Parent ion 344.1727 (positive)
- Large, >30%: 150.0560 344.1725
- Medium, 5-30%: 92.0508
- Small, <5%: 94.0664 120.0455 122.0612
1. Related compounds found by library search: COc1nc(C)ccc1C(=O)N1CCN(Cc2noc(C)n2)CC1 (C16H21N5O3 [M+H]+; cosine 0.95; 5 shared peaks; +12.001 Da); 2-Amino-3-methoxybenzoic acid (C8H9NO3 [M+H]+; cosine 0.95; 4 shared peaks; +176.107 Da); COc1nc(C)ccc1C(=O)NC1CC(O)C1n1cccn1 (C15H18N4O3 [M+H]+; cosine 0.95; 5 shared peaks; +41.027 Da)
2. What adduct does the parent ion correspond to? [M+H]+
3. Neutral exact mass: 343.1644
4. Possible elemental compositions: C16H26ClN3O3 (-2.5 ppm), C17H21N5O3 (+2.9 ppm), C15H18FN9 (-4.4 ppm); 42 CHNOPSFCl formulas within 10 ppm
5. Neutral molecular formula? C17H21N5O3
6. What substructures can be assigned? amide, methoxy, pyridine, piperazine, pyrimidine
7. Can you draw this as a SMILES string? COc1ccnc(N2CCN(C(=O)c3ccc(C)n(C)c3=O)CC2)n1
8. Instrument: Bruker timsTOF Pro 2
9. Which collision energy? stepped 20/40/60 eV
10. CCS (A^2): 176.1
